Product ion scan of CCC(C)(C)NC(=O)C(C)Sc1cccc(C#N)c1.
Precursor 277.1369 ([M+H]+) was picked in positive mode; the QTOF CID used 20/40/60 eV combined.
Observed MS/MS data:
90.0345 52
91.0549 39
106.9957 30 C6H3S+
116.0498 22
128.0499 55
129.0566 43
130.0652 43
134.0065 376 C7H4NS+
135.0265 107 C8H7S+
160.0215 88 C9H6NS+
162.0379 999 C9H8NS+
164.0360 67
207.0591 145 C10H11N2OS+
